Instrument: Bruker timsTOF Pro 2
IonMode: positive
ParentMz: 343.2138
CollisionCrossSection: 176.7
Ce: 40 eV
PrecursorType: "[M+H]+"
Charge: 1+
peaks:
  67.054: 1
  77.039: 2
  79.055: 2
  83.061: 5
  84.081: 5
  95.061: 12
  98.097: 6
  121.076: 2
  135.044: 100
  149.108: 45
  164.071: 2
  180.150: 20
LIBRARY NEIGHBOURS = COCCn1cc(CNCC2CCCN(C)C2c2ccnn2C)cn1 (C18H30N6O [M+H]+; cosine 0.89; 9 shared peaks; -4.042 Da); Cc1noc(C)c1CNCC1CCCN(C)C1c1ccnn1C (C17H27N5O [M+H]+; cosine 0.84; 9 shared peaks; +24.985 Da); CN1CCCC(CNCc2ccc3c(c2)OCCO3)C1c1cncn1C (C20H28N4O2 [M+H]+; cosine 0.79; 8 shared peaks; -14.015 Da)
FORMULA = C19H26N4O2
FRAGMENTS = 180.150 C10H18N3+; 149.108 C9H13N2+; 135.044 C8H7O2+
SMILES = CN1CCCC(CNCc2cccc3c2OCO3)C1c1ccnn1C
NAME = [(1,3-dioxaindan-4-yl)methyl]({[(2R,3S)-1-methyl-2-(1-methyl-1H-pyrazol-5-yl)piperidin-3-yl]methyl})amine
